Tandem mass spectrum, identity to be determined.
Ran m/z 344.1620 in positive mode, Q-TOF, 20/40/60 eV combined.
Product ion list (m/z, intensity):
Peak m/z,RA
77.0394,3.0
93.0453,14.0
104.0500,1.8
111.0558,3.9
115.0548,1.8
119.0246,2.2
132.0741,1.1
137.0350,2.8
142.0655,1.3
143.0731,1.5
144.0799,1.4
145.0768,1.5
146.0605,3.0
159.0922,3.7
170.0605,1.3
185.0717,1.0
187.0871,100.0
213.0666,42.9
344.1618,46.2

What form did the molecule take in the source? [M+H]+
Mass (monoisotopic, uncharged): 343.1532
What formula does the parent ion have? C18H22N3O4+
Assign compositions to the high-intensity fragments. 213.0666 C12H9N2O2+, 187.0871 C11H11N2O+, 159.0922 C10H11N2+, 111.0558 C5H7N2O+, 93.0453 C5H5N2+
Fragment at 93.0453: C5H5N2+
If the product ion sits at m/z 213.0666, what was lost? C6H13NO2
Any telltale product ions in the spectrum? 77.0394 = phenyl
What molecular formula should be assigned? C18H21N3O4
Count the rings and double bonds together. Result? 10
Groups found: methoxy, urea, benzene ring, pyridine
Structure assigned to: rac-3-[(3R,4R)-4-methoxyoxan-3-yl]-1-(2-phenoxypyridin-4-yl)urea
Proposed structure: COC1CCOCC1NC(=O)Nc1ccnc(Oc2ccccc2)c1
